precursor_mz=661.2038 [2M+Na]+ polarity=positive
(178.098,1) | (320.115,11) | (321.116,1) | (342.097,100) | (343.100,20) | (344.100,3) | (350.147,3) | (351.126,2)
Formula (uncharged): C17H13N5O2. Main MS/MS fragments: 342.097 C17H13N5NaO2+. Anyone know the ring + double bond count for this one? 14. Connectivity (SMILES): n1ccccc1-c1noc(-c2cc(C3CC3)nc3onc(C)c23)n1. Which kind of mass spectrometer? Bruker timsTOF Pro 2. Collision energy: 20 eV. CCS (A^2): 241.8.
